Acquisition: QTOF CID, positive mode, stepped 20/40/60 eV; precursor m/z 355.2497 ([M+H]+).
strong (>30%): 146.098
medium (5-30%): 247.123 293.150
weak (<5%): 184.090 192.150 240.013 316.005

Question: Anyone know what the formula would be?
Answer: C21H30N4O
Question: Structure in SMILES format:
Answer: N1CCCC(NCC2CCOC2c2c(C)nn(C)c2C)c2ccccc21
